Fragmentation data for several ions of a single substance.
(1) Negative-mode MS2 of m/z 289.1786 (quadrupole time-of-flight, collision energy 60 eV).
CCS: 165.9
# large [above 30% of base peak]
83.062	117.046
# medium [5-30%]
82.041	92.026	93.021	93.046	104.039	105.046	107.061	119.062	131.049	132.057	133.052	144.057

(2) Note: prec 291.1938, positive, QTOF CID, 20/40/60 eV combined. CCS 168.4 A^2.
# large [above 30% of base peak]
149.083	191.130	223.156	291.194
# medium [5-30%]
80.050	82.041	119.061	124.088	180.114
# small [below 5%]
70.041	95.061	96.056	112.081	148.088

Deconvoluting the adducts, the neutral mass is 290.1859 from 289.1786 as [M-H]-; 290.1865 from 291.1938 as [M+H]+.
formula: C14H22N6O
fragments: from the [M+H]+ precursor, 223.156 C11H19N4O+; 191.130 C10H15N4+; 149.083 C7H9N4+; 124.088 C6H10N3+; 80.050 C5H6N+
smiles: CCCn1ncnc1CN1CC(OC)CC1c1ncc[nH]1
